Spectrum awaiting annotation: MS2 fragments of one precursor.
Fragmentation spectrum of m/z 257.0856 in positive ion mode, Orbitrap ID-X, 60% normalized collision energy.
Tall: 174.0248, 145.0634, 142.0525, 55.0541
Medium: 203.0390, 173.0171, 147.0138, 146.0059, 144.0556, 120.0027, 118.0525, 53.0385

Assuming [M+H]+, what neutral mass results? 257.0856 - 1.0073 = 256.0783 Da.
Note: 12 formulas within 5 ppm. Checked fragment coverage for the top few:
C7H11F3N4O3 0.0 ppm, 66%
C13H12N4S +0.2 ppm, 100%
C11H14FN2O2P +2.5 ppm, 60%
C10H13FN4OS -4.2 ppm, 91%
C10H10F2N4O2 +4.5 ppm, 60%
On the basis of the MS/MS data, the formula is C13H12N4S (+0.2 ppm; 10 rings and double bonds).
Here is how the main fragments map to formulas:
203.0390 C9H7N4S+, loss of C4H6
55.0541 C4H7+, loss of C9H6N4S
53.0385 C4H5+, loss of C9H8N4S
Interpreted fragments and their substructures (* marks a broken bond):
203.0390 *Sc1nnc2c(n1)[nH]c1ccccc12
55.0541 *CC(=C)C
53.0385 *CC(=C)C
Name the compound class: Indoles
The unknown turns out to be Rbin-1; its formula is C13H12N4S and its SMILES is C=C(C)CSc1nnc2c(n1)[nH]c1ccccc12.
